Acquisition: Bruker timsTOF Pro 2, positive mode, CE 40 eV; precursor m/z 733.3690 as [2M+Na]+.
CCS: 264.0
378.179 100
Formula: C20H25N3O3
Fragments: 378.179 C20H25N3NaO3+
